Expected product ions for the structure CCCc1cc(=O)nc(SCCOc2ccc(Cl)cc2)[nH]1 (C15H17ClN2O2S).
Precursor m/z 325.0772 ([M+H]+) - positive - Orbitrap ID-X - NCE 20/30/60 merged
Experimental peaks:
big peaks (>30%): 197.0742 [C9H13N2OS+],325.0770 [C15H18ClN2O2S+]
mid-size peaks (5-30%): 67.0541 [C5H7+],91.0541 [C7H7+],103.0323,112.0756,138.0912,142.0194 [C5H6N2OS+],154.0319 [C7H8NOS+],155.0258 [C8H8ClO+],171.0586 [C7H11N2OS+]
small peaks (<5%): 137.0708 [C7H9N2O+]
